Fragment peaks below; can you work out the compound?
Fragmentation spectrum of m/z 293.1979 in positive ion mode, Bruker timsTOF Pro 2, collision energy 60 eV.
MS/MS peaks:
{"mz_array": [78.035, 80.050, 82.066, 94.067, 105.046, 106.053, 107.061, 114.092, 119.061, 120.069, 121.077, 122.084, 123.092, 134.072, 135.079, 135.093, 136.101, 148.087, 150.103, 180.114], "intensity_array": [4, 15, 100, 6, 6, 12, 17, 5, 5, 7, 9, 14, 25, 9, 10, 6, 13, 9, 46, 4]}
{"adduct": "[M+H]+", "formula": "C15H24N4O2", "smiles": "COC1CC(C(=O)NCc2ccnc(N(C)C)c2)N(C)C1"}
